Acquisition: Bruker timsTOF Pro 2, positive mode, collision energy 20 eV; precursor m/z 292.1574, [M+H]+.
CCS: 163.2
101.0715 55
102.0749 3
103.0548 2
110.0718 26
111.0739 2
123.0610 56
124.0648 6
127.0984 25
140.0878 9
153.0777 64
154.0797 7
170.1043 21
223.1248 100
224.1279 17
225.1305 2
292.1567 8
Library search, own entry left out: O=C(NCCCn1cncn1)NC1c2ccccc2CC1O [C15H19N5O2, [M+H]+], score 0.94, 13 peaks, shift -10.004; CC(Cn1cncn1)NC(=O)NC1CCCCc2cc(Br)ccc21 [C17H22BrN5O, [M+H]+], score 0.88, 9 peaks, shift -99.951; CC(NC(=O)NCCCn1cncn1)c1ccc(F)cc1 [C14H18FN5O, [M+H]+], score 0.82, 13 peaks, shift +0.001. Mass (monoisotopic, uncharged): 291.1495. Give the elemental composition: C14H18FN5O. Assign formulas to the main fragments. 223.1248 C12H16FN2O+; 153.0777 C6H9N4O+; 123.0610 C8H8F+. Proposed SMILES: CC(NC(=O)NCCCn1cncn1)c1ccccc1F.
